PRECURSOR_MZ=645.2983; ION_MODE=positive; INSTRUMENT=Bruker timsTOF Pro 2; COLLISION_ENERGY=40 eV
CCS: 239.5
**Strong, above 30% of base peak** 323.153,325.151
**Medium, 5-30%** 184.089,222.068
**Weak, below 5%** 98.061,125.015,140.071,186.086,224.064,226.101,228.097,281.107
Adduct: [2M+H]+
Formula: C17H23ClN2O2
Diagnostic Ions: 125.015 = chlorobenzyl
Rdbe: 7
Smiles: CC(C)N(Cc1cccc(Cl)c1)C(=O)CC1CCCC(=O)N1
